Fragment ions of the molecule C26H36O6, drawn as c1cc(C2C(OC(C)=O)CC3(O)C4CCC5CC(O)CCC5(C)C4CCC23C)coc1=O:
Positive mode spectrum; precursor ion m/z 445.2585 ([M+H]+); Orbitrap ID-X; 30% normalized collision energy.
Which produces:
Major [>30%]	119.0854 [C9H11+] / 147.1167 [C11H15+] / 159.1169 [C12H15+] / 161.1324 [C12H17+] / 175.1485 [C13H19+] / 241.1231 [C16H17O2+] / 245.0381 / 261.0327 / 279.0436 / 323.0518 / 349.2171 [C24H29O2+] / 367.2277 [C24H31O3+]
Moderate [5-30%]	107.0854 [C8H11+] / 173.1323 [C13H17+]
